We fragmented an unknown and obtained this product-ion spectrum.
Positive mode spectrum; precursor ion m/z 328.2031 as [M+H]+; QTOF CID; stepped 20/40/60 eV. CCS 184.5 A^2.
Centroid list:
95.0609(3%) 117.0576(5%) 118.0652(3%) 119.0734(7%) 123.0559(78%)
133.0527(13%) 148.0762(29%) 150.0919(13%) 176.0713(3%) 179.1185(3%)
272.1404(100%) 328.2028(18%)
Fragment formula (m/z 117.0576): C8H7N+. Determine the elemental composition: C19H25N3O2. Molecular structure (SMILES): COc1ccc2c(c1)CCN2C(=O)c1c(C)nn(C(C)(C)C)c1C.
